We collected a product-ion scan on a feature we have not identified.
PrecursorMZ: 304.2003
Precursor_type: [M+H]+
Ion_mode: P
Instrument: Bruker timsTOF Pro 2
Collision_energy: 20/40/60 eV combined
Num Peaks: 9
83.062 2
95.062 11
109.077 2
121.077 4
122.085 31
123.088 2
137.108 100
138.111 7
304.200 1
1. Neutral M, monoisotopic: 303.1922
2. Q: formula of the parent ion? C15H25F3N3+
3. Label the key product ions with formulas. 137.108 C8H13N2+; 122.085 C7H10N2+; 121.077 C7H9N2+
4. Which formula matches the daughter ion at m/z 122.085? C7H10N2+
5. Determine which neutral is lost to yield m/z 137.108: C7H12F3N
6. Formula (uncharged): C15H24F3N3
7. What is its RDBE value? 4
8. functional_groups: secondary amine, pyrazole, trifluoromethyl
9. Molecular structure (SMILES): CC(C)(C)c1n[nH]cc1CNC1CCC(C(F)(F)F)CC1
